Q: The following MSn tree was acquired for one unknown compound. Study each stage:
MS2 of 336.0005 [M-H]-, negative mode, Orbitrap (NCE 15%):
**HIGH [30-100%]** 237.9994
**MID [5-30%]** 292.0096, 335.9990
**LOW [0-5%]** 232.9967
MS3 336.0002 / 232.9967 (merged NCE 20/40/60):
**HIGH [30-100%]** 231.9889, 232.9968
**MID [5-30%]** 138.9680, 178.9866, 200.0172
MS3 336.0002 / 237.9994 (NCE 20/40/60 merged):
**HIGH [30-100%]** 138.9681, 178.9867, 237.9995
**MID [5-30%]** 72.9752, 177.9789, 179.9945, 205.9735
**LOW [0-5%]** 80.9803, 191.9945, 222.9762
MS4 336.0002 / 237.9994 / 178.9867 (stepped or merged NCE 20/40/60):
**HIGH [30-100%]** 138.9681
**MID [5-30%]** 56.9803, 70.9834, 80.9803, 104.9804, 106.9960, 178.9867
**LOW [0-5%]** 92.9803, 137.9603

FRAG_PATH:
C14H10NO5S2-, minus C3H3O4 gives C11H7NOS2-
C14H10NO5S2-, minus C4H2O3 gives C10H8NO2S2-, minus C2H3O2 gives C8H5NS2-
{"formula": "C14H11NO5S2", "smiles": "COC(=O)c1sc(-c2cccs2)cc1NC(=O)C=CC(=O)O"}
